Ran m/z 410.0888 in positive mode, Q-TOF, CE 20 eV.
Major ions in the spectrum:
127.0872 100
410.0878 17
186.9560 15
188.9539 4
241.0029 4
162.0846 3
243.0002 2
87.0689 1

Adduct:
[M+H]+
Calc. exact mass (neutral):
409.0801
Determine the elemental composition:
C18H21BrFN3O2
MS2 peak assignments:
241.0029 C11H11BrF+; 186.9560 C7H5BrF+; 162.0846 C11H11F+; 127.0872 C6H11N2O+
Putative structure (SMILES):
CN(C)Cc1cc(C(=O)NC(CC2CC2)c2cc(F)cc(Br)c2)no1
